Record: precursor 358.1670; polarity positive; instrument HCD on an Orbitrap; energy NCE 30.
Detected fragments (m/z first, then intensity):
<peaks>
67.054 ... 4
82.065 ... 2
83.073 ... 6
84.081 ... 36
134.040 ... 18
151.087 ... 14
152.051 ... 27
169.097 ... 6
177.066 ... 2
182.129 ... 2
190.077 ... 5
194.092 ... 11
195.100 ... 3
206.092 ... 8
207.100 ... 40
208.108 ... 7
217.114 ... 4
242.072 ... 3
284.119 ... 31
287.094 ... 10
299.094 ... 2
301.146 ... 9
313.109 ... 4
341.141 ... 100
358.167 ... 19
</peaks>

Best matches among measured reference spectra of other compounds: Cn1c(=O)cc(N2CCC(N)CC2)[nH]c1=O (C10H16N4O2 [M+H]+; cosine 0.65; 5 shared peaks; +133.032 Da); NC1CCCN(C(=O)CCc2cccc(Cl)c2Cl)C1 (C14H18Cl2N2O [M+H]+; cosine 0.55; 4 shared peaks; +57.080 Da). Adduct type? [M+H]+. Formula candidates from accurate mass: C18H20FN5O2 (-1.1 ppm), C17H24FNO6 (+2.7 ppm), C15H29F2NO2S2 (-3.0 ppm); 27 CHNOPSFCl formulas within 5 ppm. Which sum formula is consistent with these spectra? C18H20FN5O2. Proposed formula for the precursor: C18H21FN5O2+. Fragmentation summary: 341.141 C18H18FN4O2+; 207.100 C10H13N3O2+; 84.081 C5H10N+. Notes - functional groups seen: primary amine; nitrile; benzene ring; piperidine; pyrimidine; aryl fluoride. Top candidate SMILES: Cn1c(=O)cc(N2CCCC(N)C2)n(Cc2cc(F)ccc2C#N)c1=O. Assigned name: Trelagliptin.
